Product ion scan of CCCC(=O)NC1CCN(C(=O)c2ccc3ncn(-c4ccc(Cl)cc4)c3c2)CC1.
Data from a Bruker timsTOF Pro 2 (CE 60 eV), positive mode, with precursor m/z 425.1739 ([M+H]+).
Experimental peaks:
strong (>30%): 255.0346 227.0379 200.0266 284.0593 228.0453 192.0689
weak (<5%): 242.0610 338.1058 194.0847
Ion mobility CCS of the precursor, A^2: 206.2
